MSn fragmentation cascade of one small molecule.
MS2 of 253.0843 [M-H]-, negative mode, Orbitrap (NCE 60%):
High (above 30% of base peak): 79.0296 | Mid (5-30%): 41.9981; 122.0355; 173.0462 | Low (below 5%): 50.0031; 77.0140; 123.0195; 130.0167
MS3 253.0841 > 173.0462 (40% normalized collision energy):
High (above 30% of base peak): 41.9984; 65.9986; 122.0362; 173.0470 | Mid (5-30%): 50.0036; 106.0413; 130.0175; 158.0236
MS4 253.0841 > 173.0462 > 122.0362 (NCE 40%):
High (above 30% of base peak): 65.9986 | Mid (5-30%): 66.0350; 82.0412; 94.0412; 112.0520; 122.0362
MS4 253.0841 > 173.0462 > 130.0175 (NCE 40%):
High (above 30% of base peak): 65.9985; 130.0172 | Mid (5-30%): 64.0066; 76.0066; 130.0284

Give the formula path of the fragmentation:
C12H9N6O- -(C4H4N2)-> C8H5N4O- -(C3HN)-> C5H4N3O-
C12H9N6O- -(C4H4N2)-> C8H5N4O- -(CH3N2)-> C7H2N2O-
Question: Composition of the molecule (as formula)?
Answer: C12H10N6O
Question: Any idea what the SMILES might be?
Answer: Cc1nc2ccc(NC(=O)c3cncnc3)cn2n1
Question: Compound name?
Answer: N-{2-methyl-[1,2,4]triazolo[1,5-a]pyridin-6-yl}pyrimidine-5-carboxamide
